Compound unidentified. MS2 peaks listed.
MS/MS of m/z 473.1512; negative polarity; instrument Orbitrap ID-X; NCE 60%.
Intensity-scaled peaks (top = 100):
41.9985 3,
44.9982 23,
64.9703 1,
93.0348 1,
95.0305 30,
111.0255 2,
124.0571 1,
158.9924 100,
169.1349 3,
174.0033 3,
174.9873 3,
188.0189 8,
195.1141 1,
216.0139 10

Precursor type [M+HCOO]-; M(neutral) = 473.1512 - 44.9982 = 428.1530 Da.
Elemental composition C18H25FN4O5S (+0.1 ppm, RDBE 8), picked from 98 formulas within 5 ppm.
Fragment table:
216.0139 C8H7FNO3S-, loss of C11H19N3O4
188.0189 C7H7FNO2S-, loss of C12H19N3O5
169.1349 C9H17N2O-, loss of C10H9FN2O6S
158.9924 C6H4FO2S-, loss of C13H22N4O5
95.0305 C6H4F-, loss of C13H22N4O7S
Observed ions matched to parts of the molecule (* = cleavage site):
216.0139 *C(O)CN(*)S(=O)(=O)c1ccc(F)cc1
188.0189 *CN(*)S(=O)(=O)c1ccc(F)cc1
158.9924 *S(=O)(=O)c1ccc(F)cc1
95.0305 *c1ccc(F)cc1
The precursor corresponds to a C18H25FN4O5S species with structure NC(=O)N1CCCC(CNC(=O)C2CC(O)CN2S(=O)(=O)c2ccc(F)cc2)C1.
